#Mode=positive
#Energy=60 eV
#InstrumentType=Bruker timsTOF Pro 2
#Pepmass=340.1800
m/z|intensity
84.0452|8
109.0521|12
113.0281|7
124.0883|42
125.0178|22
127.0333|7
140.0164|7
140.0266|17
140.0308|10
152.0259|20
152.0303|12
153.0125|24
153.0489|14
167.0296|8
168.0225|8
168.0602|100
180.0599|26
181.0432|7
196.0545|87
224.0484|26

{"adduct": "[M+H]+", "formula": "C15H25N5O2S", "smiles": "CCN(CC)CCNC(=O)Cc1csc(N2CCCNC2=O)n1", "name": "N-[2-(diethylamino)ethyl]-2-[2-(2-oxo-1,3-diazinan-1-yl)-1,3-thiazol-4-yl]acetamide"}
